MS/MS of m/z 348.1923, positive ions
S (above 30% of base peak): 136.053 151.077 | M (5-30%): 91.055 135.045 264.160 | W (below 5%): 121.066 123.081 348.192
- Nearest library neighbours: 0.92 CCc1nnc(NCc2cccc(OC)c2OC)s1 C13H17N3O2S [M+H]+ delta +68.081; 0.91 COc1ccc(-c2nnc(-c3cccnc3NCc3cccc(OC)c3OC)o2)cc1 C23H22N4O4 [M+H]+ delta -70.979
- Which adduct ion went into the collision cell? [M+H]+
- Give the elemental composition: C18H25N3O4
- Top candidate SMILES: COc1cccc(CNC(c2nc(C)no2)C2CCOCC2)c1OC
- Instrument: Bruker timsTOF Pro 2
- Energy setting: stepped 20/40/60 eV
- CCS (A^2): 181.3
